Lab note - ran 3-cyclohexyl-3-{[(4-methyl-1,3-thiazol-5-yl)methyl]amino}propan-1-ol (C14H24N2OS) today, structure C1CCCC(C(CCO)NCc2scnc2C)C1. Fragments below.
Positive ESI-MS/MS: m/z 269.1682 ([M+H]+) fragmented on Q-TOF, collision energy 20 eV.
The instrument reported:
strong (>30%): 112.022 [C5H6NS+]
medium (5-30%): 158.154 [C9H20NO+] 168.139 [C10H18NO+] 269.169 [C14H25N2OS+]
weak (<5%): 129.048 [C5H9N2S+] 156.139 [C9H18NO+] 252.143 [C14H22NOS+]
